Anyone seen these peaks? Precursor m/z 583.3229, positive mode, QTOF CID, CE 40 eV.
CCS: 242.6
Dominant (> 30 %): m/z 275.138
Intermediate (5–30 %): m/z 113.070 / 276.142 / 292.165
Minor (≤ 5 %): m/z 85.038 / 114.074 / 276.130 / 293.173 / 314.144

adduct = [2M+H]+
formula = C15H21N3O3
name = 3-[2-(4-ethylphenoxy)acetamido]pyrrolidine-1-carboxamide
smiles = CCc1ccc(OCC(=O)NC2CCN(C(N)=O)C2)cc1
